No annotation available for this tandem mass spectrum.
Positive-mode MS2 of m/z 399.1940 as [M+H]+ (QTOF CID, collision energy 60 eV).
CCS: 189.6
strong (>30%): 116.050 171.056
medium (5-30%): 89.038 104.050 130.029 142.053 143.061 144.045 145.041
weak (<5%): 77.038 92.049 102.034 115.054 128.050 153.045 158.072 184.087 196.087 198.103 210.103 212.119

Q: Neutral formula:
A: C23H22N6O
Q: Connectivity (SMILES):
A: C1(c2n[nH]c(-c3ccccc3)n2)CCCN(C(=O)c2ccnn2-c2ccccc2)C1
